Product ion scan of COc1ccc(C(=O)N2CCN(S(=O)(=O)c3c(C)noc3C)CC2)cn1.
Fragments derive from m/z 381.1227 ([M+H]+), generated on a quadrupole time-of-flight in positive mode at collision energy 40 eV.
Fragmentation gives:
strong (>30%): 136.0397 [C7H6NO2+]
medium (5-30%): 95.0130 108.0447 [C6H6NO+]
